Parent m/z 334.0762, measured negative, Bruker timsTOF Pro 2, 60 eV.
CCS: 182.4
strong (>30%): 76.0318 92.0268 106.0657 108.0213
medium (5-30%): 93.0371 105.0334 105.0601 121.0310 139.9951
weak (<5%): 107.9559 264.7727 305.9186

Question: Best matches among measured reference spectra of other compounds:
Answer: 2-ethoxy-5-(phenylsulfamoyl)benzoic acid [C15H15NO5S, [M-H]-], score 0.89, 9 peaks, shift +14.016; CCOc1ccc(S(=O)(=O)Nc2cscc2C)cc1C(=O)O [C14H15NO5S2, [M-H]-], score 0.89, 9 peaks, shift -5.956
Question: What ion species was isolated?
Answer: [M-H]-
Question: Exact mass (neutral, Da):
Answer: 335.0827
Question: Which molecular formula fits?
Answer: C16H17NO5S
Question: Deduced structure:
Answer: CCOc1ccc(S(=O)(=O)Nc2ccc(C)cc2)cc1C(=O)O
